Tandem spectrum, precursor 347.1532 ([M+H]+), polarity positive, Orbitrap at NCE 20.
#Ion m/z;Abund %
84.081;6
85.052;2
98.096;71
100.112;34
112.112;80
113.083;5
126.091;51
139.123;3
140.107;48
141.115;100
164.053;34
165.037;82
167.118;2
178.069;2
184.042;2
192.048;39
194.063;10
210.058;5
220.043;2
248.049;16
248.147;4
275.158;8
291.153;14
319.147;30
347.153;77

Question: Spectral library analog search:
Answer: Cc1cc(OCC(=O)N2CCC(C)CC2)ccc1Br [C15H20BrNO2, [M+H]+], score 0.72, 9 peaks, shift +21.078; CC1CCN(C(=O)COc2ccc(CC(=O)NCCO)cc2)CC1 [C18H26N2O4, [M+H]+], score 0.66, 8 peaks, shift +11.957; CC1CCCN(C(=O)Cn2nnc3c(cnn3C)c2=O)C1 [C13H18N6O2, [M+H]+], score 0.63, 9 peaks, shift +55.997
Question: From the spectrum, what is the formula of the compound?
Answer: C17H22N4O2S
Question: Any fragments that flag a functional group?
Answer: 84.081 = tetrahydropyridinium (piperidine type)
Question: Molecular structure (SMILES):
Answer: CC1CCN(C(=O)Cn2nnc3sc4c(c3c2=O)CCCC4)CC1
